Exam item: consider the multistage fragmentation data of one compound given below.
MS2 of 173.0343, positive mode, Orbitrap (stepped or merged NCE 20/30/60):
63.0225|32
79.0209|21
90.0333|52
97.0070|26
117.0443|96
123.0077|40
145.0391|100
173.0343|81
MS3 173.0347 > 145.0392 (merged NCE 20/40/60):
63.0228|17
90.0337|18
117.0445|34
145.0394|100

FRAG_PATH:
C9H5N2O2+ -(CO)-> C8H5N2O+
{"adduct": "[M+H-H2O]+", "formula": "C9H6N2O3", "name": "4-HYDROXY-1,6-NAPHTHYRIDINE-3-CARBOXYLIC ACID", "smiles": "c1cncc2c(=O)c(C(=O)O)c[nH]c12"}
